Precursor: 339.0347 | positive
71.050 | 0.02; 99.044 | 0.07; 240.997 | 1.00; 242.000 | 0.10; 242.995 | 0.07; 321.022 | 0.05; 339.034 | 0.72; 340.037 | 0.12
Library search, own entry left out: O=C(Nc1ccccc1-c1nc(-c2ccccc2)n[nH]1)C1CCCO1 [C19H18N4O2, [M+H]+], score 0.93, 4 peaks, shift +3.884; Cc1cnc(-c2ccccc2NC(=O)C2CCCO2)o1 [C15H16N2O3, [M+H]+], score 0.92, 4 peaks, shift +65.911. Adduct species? [M+H]+. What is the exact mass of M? 338.0266. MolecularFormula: C14H15BrN2O3. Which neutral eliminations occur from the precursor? H2O (water) to 321.022. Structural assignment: O=C(Nc1cc(Br)ccc1C1=NCCO1)C1CCOC1. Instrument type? Bruker timsTOF Pro 2. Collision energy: 20 eV. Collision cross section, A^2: 167.9.
